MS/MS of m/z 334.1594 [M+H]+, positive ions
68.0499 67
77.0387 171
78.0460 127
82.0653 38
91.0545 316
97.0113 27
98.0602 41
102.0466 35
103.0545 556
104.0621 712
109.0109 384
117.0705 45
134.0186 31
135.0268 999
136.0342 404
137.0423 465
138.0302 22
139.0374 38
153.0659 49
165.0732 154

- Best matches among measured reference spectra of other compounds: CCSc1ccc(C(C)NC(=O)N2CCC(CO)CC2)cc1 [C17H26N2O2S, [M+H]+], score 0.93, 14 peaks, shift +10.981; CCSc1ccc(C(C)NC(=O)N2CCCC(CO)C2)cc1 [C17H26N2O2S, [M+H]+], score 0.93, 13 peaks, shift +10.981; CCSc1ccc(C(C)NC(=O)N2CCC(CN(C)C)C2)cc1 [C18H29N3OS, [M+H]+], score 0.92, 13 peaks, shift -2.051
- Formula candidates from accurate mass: C17H23N3O2S (+3.1 ppm), C11H25F2N3O4S (-3.8 ppm), C19H21F2NO2 (-5.7 ppm), C17H20FN3O3 (+9.8 ppm); 46 CHNOPSFCl formulas within 10 ppm
- What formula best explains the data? C17H23N3O2S
- SMILES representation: CCSc1ccc(C(C)NC(=O)NCc2c(C)noc2C)cc1
- Instrument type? Bruker timsTOF Pro 2
- Which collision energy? 60 eV
- CCS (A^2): 171.3
